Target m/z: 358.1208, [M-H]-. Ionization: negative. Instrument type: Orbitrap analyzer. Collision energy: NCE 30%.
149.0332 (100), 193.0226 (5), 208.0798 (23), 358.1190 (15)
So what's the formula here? C16H20F3N3OS. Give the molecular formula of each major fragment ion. 208.0798 C11H14NOS-, 149.0332 C5H4F3N2-. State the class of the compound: Organoheterocyclic compounds > Azoles > Pyrazoles. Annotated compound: Penthiopyrad. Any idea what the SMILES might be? CC(C)CC(C)c1sccc1NC(=O)c1cn(C)nc1C(F)(F)F.
